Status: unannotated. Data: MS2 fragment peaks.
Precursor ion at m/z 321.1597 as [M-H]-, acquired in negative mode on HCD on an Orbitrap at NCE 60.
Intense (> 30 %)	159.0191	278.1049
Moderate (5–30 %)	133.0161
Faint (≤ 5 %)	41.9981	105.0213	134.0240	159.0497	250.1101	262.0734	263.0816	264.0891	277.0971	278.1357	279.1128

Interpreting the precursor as [M-H]- gives M = 321.1597 + 1.0073, i.e. 322.1670 Da.
Tolerance 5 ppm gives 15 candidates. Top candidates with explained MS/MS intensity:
C17H26ClF3 -1.7 ppm, 84%
C10H20F2N8O2 -2.3 ppm, 50%
C20H22N2O2 -3.6 ppm, 99%
C11H24FN6O2P -3.9 ppm, 48%
Evidence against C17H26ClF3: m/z 250.1101 is matched only by C16H14N2O- from C20H22N2O2.
Chosen: C20H22N2O2. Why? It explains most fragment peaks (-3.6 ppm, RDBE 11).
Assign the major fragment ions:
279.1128 C17H15N2O2-, loss of propene (C3H6)
278.1049 C17H14N2O2-, loss of C3H7
277.0971 C17H13N2O2-, loss of C3H8
159.0191 C8H3N2O2-, loss of C12H18
Give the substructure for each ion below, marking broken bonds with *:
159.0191 *c1nc(=O)n(*)c2ccc(O)cc12
Result: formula C20H22N2O2, SMILES CC(C)c1ccc(-c2nc(=O)n(C(C)C)c3ccc(O)cc23)cc1
